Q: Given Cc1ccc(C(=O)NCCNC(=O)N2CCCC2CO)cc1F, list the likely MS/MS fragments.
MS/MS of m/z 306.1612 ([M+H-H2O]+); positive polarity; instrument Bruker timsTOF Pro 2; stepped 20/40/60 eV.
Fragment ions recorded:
Mz 83.0295 Int 5.2 | Mz 101.0714 Int 3.1 C4H9N2O+ | Mz 109.0450 Int 100.0 C7H6F+ | Mz 137.0764 Int 9.7 | Mz 166.1031 Int 8.3 | Mz 192.1187 Int 14.4 | Mz 235.1249 Int 3.4 | Mz 237.1400 Int 3.0 | Mz 306.1615 Int 18.7 C16H21FN3O2+
